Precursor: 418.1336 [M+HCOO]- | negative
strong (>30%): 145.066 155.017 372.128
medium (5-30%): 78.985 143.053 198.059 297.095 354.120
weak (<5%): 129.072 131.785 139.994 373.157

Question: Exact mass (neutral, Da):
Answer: 373.1348
Question: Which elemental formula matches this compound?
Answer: C20H23NO4S
Question: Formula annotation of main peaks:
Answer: 372.128 C20H22NO4S-; 354.120 C20H20NO3S-; 198.059 C9H12NO2S-; 155.017 C7H7O2S-; 145.066 C10H9O-
Question: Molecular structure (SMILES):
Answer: CN(Cc1ccc(S(C)(=O)=O)cc1)C(=O)C1(O)CCc2ccccc2C1
Question: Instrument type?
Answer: Bruker timsTOF Pro 2
Question: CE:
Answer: stepped 20/40/60 eV
Question: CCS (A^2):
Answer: 211.5
